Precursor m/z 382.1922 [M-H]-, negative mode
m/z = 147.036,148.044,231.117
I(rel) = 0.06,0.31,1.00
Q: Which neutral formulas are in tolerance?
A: C17H29N5O3S (+1.0 ppm), C13H28F2N7O2P (-4.0 ppm), C14H33N5O3S2 (-7.8 ppm); 53 CHNOPSFCl formulas within 10 ppm
Q: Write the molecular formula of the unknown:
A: C17H29N5O3S
Q: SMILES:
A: CCCn1cc(NC(=O)N2CCCC(S(=O)(=O)NC3CCCC3)C2)cn1
Q: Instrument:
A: Bruker timsTOF Pro 2
Q: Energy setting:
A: 40 eV
Q: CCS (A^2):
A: 193.2
